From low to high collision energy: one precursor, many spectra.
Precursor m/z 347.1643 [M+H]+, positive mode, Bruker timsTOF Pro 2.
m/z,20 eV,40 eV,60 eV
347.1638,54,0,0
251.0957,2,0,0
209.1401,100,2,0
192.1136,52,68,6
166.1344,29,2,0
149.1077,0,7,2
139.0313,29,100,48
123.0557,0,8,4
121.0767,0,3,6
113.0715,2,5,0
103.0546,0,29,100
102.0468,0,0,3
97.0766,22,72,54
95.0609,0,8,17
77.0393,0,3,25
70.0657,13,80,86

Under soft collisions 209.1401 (C10H17N4O+) leads; under hard collisions 103.0546 (C8H7+) leads.
Write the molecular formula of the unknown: C18H23ClN4O. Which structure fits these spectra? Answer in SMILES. CC(NC(=O)N1CCCC1Cc1ccnn1C)c1ccc(Cl)cc1.
